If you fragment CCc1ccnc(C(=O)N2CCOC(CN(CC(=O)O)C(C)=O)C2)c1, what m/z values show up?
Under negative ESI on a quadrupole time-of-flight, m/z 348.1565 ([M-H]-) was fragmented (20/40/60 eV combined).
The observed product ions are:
348.1569, int 1000 / 306.1459, int 982 / 304.1662, int 87 / 303.1434, int 53 / 193.0979, int 72 / 150.0565, int 178 / 106.0655, int 57 / 72.0447, int 74
CCS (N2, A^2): 188.4
